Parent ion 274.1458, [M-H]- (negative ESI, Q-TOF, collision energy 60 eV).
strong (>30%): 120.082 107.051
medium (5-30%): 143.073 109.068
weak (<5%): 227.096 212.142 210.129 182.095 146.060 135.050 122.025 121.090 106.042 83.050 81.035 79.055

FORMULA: C16H21NO3
SMILES: Cc1cccc(NC(=O)CC2(C(=O)O)CCCC2)c1C
